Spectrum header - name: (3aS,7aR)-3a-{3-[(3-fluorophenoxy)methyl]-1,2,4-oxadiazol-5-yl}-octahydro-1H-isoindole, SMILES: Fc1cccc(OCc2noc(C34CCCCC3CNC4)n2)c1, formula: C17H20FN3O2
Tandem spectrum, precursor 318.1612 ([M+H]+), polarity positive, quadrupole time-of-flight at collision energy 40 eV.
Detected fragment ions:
Abundant (30-100%) | 95.086 [C7H11+],124.113 [C8H14N+]
Less abundant (5-30%) | 79.055 [C6H7+],81.071 [C6H9+],95.030 [C6H4F+],97.045 [C6H6F+],107.086,122.097 [C8H12N+],125.040 [C7H6FO+],150.035,152.107,167.062 [C8H8FN2O+]
Low abundance (0-5%) | 67.055 [C5H7+],77.039,93.070 [C7H9+],138.036
